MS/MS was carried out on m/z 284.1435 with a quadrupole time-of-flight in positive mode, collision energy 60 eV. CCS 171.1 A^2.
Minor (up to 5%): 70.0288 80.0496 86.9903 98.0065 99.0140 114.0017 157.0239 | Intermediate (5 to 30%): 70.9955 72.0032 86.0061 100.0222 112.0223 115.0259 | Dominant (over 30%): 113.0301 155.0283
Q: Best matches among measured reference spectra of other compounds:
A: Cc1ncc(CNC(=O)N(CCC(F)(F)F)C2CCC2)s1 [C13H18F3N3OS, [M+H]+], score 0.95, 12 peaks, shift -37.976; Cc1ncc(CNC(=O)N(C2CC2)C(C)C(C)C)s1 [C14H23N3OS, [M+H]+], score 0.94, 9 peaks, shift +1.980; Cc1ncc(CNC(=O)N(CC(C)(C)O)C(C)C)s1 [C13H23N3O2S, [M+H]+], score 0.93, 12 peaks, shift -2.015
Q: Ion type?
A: [M+H]+
Q: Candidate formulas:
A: C13H21N3O2S (+2.7 ppm), C11H26NO3PS (-3.1 ppm), C14H22NO3P (+8.8 ppm); 19 CHNOPSFCl formulas within 10 ppm
Q: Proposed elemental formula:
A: C13H21N3O2S
Q: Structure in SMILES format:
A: CCC1(C)CN(C(=O)NCc2cnc(C)s2)CCO1
